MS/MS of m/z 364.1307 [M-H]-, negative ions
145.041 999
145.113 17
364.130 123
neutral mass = 365.1376
formula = C20H19N3O4
smiles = c12ccc(NC(=O)CCn3ncc(=O)c4ccccc43)cc1OCCCO2
instrument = Bruker timsTOF Pro 2
collision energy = stepped 20/40/60 eV
ccs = 193.1
